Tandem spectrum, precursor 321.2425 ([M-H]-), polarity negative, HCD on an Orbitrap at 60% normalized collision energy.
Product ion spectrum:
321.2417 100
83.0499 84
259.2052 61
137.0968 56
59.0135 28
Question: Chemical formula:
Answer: C20H34O3
Question: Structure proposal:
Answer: C=C1CCC2C(C)(C)CC(O)CC2(C)C1CCC(C)CC(=O)O
